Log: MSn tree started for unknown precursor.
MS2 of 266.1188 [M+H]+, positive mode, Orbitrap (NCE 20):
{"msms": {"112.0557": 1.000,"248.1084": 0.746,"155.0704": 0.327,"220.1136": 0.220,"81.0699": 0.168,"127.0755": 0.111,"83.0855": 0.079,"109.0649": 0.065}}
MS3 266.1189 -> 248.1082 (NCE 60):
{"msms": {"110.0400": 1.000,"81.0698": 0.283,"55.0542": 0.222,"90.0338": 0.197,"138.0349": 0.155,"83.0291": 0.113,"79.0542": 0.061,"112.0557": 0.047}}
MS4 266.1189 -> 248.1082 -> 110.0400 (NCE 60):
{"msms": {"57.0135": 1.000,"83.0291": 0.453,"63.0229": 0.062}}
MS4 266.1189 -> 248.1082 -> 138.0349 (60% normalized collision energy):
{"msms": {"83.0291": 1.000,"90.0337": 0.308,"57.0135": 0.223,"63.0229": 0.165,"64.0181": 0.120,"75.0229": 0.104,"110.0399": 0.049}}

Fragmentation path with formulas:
C14H17FNO3+ -(H2O)-> C14H15FNO2+ -(C8H10O2)-> C6H5FN+
C14H17FNO3+ -(H2O)-> C14H15FNO2+ -(C7H10O)-> C7H5FNO+
- Molecular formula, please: C14H16FNO3
- Tentative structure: O=C(O)C1CCCCC1C(=O)Nc1ccccc1F
